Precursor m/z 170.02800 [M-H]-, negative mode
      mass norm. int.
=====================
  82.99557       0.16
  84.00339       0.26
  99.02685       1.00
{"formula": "C7H9NO2S", "smiles": "CC(C)c1ncsc1C(=O)O", "instrument": "Orbitrap ID-X", "collision_energy": "NCE 60%"}
